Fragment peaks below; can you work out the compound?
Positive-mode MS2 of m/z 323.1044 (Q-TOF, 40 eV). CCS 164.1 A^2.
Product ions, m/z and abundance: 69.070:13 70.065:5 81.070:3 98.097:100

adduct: [M+H]+
formula: C13H17F3N2O2S
smiles: c1cccc(S(=O)(=O)NC2CNCCC2C)c1C(F)(F)F
